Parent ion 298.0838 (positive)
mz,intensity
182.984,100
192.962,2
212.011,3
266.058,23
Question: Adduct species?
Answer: [M+H]+
Question: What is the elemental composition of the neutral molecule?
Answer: C14H16ClNO4
Question: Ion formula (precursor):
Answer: C14H17ClNO4+
Question: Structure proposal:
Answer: COC1CCN(C(=O)c2ccc(C(=O)O)cc2Cl)CC1
Question: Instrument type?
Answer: Orbitrap ID-X
Question: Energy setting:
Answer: 30% (normalized)
